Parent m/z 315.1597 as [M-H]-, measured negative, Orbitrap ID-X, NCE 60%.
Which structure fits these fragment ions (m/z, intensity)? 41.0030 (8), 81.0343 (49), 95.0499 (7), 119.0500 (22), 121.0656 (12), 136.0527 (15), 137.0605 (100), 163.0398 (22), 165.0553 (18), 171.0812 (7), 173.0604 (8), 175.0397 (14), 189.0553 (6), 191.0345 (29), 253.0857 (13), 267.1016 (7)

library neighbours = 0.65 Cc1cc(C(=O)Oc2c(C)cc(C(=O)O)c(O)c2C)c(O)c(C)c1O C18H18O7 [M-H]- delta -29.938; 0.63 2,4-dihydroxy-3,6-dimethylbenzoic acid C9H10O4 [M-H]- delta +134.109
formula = C19H24O4
class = Carbonyl compounds
np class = Polyketides / Aromatic polyketides
name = 6-[(3E,5E,7S)-5,7-dimethyl-2-oxonona-3,5-dienyl]-2,4-dihydroxy-3-methylbenzaldehyde
smiles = CCC(C)C=C(C)C=CC(=O)Cc1cc(O)c(C)c(O)c1C=O
